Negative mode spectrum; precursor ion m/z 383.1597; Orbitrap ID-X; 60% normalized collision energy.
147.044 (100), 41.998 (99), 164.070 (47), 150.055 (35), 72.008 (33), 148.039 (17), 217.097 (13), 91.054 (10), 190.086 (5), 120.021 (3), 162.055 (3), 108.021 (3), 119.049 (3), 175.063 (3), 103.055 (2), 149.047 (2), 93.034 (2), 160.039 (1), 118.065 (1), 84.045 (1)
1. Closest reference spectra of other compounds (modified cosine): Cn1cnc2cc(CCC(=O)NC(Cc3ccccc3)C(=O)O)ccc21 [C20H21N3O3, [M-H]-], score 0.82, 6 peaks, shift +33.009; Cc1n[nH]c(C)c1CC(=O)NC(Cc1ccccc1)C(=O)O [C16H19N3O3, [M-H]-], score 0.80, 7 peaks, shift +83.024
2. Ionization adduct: [M-H]-
3. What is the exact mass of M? 384.1685
4. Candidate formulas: C14H21FN8O4 (0.0 ppm), C11H25ClF4N6O2 (+1.6 ppm), C21H24N2O5 (-4.0 ppm); 48 CHNOPSFCl formulas within 5 ppm
5. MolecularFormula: C21H24N2O5
6. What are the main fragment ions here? 217.097 C12H13N2O2-; 164.070 C9H10NO2-; 150.055 C8H8NO2-; 148.039 C8H6NO2-; 147.044 C9H7O2-; 91.054 C7H7-; 72.008 C2H2NO2-; 41.998 CNO-
7. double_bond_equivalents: 11
8. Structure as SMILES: COc1ccc(C(=O)NCCCC(=O)NC(Cc2ccccc2)C(=O)O)cc1
